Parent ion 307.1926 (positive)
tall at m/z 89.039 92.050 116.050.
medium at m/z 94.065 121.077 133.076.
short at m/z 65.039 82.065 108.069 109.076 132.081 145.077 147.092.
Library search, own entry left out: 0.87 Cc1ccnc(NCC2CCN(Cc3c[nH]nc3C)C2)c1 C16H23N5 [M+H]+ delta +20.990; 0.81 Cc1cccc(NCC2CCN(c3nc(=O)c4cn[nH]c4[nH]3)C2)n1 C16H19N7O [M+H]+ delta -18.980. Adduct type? [M+H]+. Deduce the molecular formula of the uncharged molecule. C19H22N4. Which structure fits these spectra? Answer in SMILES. c1ccc(CN2CCC(CNc3cccc(C)n3)C2)cc1C#N. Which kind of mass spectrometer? Bruker timsTOF Pro 2. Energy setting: 60 eV. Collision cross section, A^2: 170.8.
